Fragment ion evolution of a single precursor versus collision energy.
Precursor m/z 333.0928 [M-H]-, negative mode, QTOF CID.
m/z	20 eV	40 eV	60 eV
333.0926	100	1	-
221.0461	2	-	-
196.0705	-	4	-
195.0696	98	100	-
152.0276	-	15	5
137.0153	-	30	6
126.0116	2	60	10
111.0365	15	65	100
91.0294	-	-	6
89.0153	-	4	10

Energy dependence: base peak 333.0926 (C16H15ClFN4O-) at low CE -> 111.0365 (C5H4FN2-) at high CE.
List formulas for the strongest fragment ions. 195.0696 C10H12ClN2-, 152.0276 C8H7ClN-, 137.0153 C6H2FN2O-, 126.0116 C6H5ClN-, 111.0365 C5H4FN2-
Formula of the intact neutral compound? C16H16ClFN4O
Annotated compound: 4-(3-chlorophenyl)-N-(3-fluoropyridin-4-yl)piperazine-1-carboxamide
Top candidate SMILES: O=C(Nc1ccncc1F)N1CCN(c2cccc(Cl)c2)CC1
